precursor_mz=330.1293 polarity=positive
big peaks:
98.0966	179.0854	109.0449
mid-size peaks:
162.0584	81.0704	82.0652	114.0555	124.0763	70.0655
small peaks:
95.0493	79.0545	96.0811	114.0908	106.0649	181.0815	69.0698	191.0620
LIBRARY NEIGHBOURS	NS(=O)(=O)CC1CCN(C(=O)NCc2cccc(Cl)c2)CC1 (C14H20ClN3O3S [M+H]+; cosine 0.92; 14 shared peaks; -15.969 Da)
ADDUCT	[M+H]+
CANDIDATE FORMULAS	C14H20FN3O3S (+3.3 ppm), C15H21FNO4P (+8.5 ppm), C13H19F4NO4 (-9.1 ppm), C11H22ClF2N5S (-9.8 ppm); 53 CHNOPSFCl formulas within 10 ppm
FORMULA	C14H20FN3O3S
FRAGMENTS	162.0584 C6H12NO2S+; 109.0449 C7H6F+; 98.0966 C6H12N+
DIAGNOSTIC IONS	109.0449 = fluorobenzyl
SMILES	NS(=O)(=O)CC1CCN(C(=O)NCc2cccc(F)c2)CC1
NAME	N-[(3-fluorophenyl)methyl]-4-(sulfamoylmethyl)piperidine-1-carboxamide
INSTRUMENT	Bruker timsTOF Pro 2
COLLISION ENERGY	40 eV
CCS	171.8
